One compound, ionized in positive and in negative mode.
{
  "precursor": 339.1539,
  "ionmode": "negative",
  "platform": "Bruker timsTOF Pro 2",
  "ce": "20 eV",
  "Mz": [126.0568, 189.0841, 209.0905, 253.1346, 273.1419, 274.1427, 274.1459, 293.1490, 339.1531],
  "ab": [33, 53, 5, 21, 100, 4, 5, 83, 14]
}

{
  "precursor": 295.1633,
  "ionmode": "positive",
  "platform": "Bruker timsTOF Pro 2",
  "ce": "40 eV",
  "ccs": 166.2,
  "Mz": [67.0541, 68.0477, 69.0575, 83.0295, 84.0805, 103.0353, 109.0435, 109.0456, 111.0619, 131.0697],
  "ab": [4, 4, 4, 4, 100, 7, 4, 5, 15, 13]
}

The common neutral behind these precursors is 294.1557 from 339.1539 as [M+HCOO]-, 294.1560 from 295.1633 as [M+H]+.
Based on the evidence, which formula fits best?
C13H21F3N2O2
Exercise: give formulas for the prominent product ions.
from the [M+HCOO]- precursor, 293.1490 C13H20F3N2O2-, 273.1419 C13H19F2N2O2-, 253.1346 C13H18FN2O2-, 209.0905 C8H12F3N2O-, 189.0841 C8H11F2N2O-
What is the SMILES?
CC1(O)CC(NC(=O)NC(C2CCCC2)C(F)(F)F)C1
